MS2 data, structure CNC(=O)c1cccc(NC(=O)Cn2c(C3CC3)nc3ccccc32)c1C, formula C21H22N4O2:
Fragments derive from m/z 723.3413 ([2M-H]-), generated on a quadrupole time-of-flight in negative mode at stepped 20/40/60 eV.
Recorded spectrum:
abundant | 361.1673
less abundant | 189.0663
low abundance | 169.0775; 197.0709
CCS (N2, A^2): 261.4
